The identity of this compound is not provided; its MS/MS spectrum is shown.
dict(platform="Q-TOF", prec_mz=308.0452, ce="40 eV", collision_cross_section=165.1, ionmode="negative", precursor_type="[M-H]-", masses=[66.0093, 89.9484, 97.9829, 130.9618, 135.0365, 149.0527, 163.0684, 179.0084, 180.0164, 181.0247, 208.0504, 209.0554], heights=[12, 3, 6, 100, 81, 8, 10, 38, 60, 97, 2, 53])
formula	C12H12FN5S2
smiles	Nc1nnc(SCc2nc3cc(F)ccc3n2CC)s1
name	5-{[(1-ethyl-5-fluoro-1H-1,3-benzodiazol-2-yl)methyl]sulfanyl}-1,3,4-thiadiazol-2-amine
